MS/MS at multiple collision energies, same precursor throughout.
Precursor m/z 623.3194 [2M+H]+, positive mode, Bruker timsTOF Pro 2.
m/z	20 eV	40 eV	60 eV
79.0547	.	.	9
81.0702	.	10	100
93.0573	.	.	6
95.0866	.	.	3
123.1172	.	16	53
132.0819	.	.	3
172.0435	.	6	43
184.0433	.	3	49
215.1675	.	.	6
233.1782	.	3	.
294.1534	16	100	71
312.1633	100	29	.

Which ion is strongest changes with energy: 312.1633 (C16H26NO3S+) at the low end, 81.0702 (C6H9+) at the high end.
Fragments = 312.1633 C16H26NO3S+; 294.1534 C16H24NO2S+; 184.0433 C8H10NO2S+; 172.0435 C7H10NO2S+; 123.1172 C9H15+; 81.0702 C6H9+
Formula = C16H25NO3S
Smiles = c1cc(NCCCC2CCCCC2O)ccc1S(C)(=O)=O
